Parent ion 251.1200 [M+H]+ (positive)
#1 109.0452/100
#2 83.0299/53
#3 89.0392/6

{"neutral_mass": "250.1118", "formula": "C13H15FN2O2", "precursor_ion": "C13H16FN2O2+", "fragments": "109.0452 C7H6F+", "smiles": "CC1NC(=O)N(Cc2ccccc2F)C(=O)C1C", "instrument": "Bruker timsTOF Pro 2", "collision_energy": "60 eV"}
